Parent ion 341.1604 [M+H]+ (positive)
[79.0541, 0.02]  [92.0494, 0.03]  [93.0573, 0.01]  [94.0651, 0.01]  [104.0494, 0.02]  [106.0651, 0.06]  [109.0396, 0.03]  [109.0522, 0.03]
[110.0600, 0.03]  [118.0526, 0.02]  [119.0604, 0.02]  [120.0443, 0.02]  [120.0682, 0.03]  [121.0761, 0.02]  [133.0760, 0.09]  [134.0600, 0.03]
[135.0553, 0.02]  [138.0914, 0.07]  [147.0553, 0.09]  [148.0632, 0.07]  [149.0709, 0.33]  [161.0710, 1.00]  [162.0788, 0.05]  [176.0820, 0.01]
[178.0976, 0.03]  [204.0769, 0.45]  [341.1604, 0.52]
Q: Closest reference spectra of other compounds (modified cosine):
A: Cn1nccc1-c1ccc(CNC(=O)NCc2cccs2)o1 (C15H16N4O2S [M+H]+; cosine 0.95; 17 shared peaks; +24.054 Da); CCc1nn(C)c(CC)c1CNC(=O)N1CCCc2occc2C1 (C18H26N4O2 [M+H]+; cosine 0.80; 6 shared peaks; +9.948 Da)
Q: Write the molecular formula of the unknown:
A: C18H20N4O3
Q: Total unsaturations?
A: 11
Q: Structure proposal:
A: CCOc1ccccc1NC(=O)NCc1ccc(-c2ccnn2C)o1
Q: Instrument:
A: Orbitrap ID-X
Q: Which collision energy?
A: merged NCE 20/30/60
